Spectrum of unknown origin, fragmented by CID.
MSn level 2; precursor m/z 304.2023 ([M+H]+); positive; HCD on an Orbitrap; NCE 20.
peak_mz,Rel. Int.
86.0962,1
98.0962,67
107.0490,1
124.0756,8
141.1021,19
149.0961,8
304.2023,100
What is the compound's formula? C17H25N3O2. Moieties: amide, tertiary amine, benzene ring, piperidine. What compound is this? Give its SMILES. CCCOc1ccc(C=NNC(=O)CN2CCCCC2)cc1.
